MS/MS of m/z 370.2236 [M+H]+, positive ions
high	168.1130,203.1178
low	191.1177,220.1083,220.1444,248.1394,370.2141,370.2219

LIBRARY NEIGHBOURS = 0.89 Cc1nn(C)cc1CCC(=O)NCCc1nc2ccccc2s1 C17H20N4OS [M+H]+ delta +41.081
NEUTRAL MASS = 369.2165
FORMULA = C20H27N5O2
FRAGMENTS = 220.1444 C12H18N3O+, 203.1178 C12H15N2O+, 168.1130 C8H14N3O+
SMILES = c1(N2CCC(CNC(=O)N3CCCC(c4nc(C)no4)C3)C2)ccccc1
INSTRUMENT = Orbitrap ID-X
COLLISION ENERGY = NCE 20%
